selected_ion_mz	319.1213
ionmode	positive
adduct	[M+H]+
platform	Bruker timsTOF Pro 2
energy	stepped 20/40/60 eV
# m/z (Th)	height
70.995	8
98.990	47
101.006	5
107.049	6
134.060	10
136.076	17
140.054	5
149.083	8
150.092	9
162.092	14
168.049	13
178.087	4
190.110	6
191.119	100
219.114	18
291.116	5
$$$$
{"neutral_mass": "318.1150", "candidate_formulas": "C15H18N4O2S (-3.2 ppm), C10H22O11 (-6.9 ppm), C12H21F3O4S (+8.7 ppm); 59 CHNOPSFCl formulas within 10 ppm", "formula": "C15H18N4O2S", "precursor_ion": "C15H19N4O2S+", "fragments": "219.114 C12H15N2O2+; 191.119 C11H15N2O+; 162.092 C10H12NO+; 136.076 C8H10NO+; 134.060 C8H8NO+", "groups": "amide; methoxy; aniline nitrogen; benzene ring; piperazine", "smiles": "COc1cccc(N2CCN(C(=O)c3snnc3C)CC2)c1", "name": "1-(3-methoxyphenyl)-4-(4-methyl-1,2,3-thiadiazole-5-carbonyl)piperazine"}
